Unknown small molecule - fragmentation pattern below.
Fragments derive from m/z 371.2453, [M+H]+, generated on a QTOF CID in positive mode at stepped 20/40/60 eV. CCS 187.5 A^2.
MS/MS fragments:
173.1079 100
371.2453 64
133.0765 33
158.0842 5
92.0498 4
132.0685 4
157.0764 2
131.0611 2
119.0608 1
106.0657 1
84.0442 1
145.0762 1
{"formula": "C21H30N4O2", "smiles": "CCC(CC)N1CC(C(=O)NC(C)(C)c2nc3ccccc3n2C)CC1=O"}
